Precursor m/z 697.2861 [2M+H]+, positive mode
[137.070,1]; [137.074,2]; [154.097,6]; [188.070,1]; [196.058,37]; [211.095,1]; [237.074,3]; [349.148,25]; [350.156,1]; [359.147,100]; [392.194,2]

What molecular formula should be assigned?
C17H18F2N4O2
Deduce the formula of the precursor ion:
C34H37F4N8O4+
Key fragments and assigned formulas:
349.148 C17H19F2N4O2+, 154.097 C7H12N3O+
SMILES:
CC(C)c1[nH]ncc1C(=O)NC1CC(=O)N(c2c(F)cccc2F)C1
Which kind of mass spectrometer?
Bruker timsTOF Pro 2
CE:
20/40/60 eV combined
CCS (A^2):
258.2
